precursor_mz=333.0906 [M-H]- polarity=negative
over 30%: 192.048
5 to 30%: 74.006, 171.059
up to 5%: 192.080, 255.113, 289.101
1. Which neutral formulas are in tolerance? C14H20F2N2OS2 (-1.9 ppm), C16H18N2O4S (-2.5 ppm), C10H23ClN2O6S (+4.0 ppm), C16H15F5O2 (-4.0 ppm); 46 CHNOPSFCl formulas within 5 ppm
2. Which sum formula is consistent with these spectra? C16H18N2O4S
3. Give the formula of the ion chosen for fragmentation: C16H17N2O4S-
4. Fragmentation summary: 289.101 C15H17N2O2S-, 74.006 C2H4NS-
5. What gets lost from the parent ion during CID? CO2 (carbon dioxide) to 289.101
6. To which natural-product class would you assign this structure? Amino acids and Peptides / β-lactams / Penicillins
7. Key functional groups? carboxylic acid; amide; lactam; thioether; benzene ring
8. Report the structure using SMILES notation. CC1(C)SC2C(NC(=O)Cc3ccccc3)C(=O)N2C1C(=O)O
9. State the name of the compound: penicillin g
10. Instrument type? Orbitrap ID-X
11. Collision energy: 15% (normalized)
